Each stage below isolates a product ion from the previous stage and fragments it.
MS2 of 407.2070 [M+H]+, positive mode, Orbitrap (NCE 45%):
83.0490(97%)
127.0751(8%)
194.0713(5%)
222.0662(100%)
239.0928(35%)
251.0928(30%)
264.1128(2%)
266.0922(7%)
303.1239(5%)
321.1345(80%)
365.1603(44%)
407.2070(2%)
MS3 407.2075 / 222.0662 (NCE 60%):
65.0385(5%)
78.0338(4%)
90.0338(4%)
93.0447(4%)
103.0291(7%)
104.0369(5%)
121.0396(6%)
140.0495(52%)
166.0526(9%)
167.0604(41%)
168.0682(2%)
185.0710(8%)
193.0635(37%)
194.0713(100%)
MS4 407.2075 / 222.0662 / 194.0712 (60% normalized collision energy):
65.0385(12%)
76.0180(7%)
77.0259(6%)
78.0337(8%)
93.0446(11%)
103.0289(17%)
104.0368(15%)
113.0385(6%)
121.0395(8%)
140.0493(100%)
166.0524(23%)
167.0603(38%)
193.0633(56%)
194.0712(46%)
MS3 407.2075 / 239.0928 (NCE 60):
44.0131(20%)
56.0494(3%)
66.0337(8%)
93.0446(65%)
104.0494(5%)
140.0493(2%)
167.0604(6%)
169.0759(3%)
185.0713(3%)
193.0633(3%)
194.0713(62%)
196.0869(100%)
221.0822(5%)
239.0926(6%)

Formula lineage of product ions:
C23H27N4O3+, minus C10H19NO2 gives C13H8N3O+, minus CO gives C12H8N3+
- What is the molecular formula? C23H26N4O3
- What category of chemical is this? Organoheterocyclic compounds > Piperidines
- Annotated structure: CC(C)n1c(-c2cccc(C(=O)N3CCC4(CC3)OCCO4)c2)nc2cccnc21
